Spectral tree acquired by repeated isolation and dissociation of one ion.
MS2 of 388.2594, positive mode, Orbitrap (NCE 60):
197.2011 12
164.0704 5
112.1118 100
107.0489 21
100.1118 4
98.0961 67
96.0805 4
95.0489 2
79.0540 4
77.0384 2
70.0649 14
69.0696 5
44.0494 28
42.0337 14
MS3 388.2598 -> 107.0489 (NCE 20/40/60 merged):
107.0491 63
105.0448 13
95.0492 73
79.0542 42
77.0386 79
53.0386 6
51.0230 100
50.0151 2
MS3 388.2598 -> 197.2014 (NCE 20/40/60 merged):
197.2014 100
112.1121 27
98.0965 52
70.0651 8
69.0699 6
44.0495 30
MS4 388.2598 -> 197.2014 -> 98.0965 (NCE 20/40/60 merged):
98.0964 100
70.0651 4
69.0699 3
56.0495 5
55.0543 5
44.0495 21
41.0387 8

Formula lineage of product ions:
C22H34N3O3+ -(C15H27N3O2)-> C7H7O+
C22H34N3O3+ -(C10H9NO3)-> C12H25N2+ -(C6H13N)-> C6H12N+
1. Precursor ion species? [M+H]+
2. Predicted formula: C22H33N3O3
3. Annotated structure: CC1CCN(CC2CCCN(C(=O)CNC(=O)COc3ccccc3)C2)CC1
